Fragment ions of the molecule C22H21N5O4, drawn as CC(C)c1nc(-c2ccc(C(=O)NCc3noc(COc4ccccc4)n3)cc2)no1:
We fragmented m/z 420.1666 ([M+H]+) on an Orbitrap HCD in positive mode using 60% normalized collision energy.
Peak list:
(71.0486, 4)
(117.0440, 4)
(117.0692, 2)
(118.0281, 2)
(145.0389, 27)
(146.0229, 22)
(187.0860, 4)
(215.0810, 100)
